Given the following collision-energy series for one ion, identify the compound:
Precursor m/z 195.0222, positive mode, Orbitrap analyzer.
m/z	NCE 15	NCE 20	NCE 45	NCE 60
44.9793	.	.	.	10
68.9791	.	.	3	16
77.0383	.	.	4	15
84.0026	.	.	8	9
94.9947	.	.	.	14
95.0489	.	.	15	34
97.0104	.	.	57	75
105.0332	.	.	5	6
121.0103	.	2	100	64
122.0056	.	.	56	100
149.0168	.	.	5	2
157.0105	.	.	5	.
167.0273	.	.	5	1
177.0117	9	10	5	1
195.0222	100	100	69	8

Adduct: [M+H]+
Fragments: 177.0117 C8H5N2OS+
Formula: C8H6N2O2S
Smiles: O=C(O)c1cc(-c2cccs2)[nH]n1
